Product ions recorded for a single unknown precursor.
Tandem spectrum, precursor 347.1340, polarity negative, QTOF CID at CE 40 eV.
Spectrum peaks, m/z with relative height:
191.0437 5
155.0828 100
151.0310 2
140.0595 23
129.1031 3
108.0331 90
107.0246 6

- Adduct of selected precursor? [M-H]-
- Molecular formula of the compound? C14H19F3N4O3
- Any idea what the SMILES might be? CCCNC(=O)C(C)NC(=O)Nc1ccc(OCC(F)(F)F)nc1
